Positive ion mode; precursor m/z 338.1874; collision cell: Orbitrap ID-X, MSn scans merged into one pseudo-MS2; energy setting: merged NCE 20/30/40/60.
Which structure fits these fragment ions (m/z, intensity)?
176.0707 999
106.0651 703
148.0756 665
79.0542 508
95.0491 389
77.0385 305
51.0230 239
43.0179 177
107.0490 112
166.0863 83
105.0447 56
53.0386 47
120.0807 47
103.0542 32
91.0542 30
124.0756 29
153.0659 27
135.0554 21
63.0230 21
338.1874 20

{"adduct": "[M+H]+", "neutral_mass": "337.1790", "precursor_ion": "C20H24N3O2+", "fragments": "176.0707 C10H10NO2+; 148.0756 C9H10NO+; 106.0651 C7H8N+; 79.0542 C6H7+; 77.0385 C6H5+; 53.0386 C4H5+; 51.0230 C4H3+; 43.0179 C2H3O+", "diagnostic_ions": "77.0385 = phenyl", "formula": "C20H23N3O2", "rdbe": "11", "groups": "amide, aniline nitrogen, benzene ring, piperazine", "smiles": "CC(=O)Nc1cc(C(=O)N2CCN(c3ccccc3)CC2)ccc1C"}
